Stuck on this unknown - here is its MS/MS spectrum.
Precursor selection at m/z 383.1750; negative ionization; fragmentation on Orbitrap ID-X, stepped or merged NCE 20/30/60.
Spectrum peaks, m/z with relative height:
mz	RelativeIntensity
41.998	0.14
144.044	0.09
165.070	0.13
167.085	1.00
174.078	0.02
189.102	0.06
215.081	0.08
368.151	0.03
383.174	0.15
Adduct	[M-H]-
Formula	C25H24N2O2
Class	Benzene and substituted derivatives / Diphenylmethanes
Name	N-[2-(5-methoxy-1H-indol-3-yl)ethyl]-2,2-diphenylacetamide
Smiles	COc1ccc2[nH]cc(CCNC(=O)C(c3ccccc3)c3ccccc3)c2c1
